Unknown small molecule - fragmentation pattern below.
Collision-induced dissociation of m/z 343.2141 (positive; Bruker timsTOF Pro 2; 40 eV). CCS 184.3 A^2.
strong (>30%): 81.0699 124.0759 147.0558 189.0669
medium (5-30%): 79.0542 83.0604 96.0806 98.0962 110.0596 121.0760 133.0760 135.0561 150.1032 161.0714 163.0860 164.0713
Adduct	[M+H]+
Formula	C19H26N4O2
Smiles	CC1=CCCN(C(=O)C2CCC(=O)N(C3CC3)C2c2ccnn2C)C1
